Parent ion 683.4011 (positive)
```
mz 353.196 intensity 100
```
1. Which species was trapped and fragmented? [2M+Na]+
2. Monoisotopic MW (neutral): 330.2056
3. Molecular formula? C18H26N4O2
4. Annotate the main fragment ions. 353.196 C18H26N4NaO2+
5. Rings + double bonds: 8
6. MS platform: Bruker timsTOF Pro 2
7. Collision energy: 20 eV
8. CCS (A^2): 254.8
